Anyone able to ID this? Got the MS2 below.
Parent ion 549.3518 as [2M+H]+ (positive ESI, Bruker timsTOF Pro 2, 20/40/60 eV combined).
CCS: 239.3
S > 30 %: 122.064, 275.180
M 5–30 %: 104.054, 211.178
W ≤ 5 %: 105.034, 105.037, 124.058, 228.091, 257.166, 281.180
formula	C13H26N2O2S
groups	urea
smiles	CS(=O)CC(C)NC(=O)NCCC1CCCCC1
